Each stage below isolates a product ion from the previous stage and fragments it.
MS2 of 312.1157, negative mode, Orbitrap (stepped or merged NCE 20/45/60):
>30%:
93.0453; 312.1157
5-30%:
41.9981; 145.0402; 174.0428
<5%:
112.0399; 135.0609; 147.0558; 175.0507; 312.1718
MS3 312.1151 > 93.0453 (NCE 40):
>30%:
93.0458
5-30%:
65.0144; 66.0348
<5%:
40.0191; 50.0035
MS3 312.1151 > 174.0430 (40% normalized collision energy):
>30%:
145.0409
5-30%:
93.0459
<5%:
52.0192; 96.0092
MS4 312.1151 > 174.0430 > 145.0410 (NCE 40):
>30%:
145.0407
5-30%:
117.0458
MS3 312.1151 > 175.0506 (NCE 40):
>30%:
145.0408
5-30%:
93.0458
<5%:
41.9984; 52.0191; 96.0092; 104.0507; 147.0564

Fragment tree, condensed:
C17H15FN3O2- -(C12H10FNO2)-> C5H5N2-
C17H15FN3O2- -(C8H9FN)-> C9H6N2O2- -(CHO)-> C8H5N2O-
C17H15FN3O2- -(C8H8FN)-> C9H7N2O2-
Q: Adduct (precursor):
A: [M-H]-
Q: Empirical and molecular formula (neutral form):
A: C17H16FN3O2
Q: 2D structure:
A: CN1C(=O)CC(C(=O)Nc2ccncc2)C1c1ccc(F)cc1
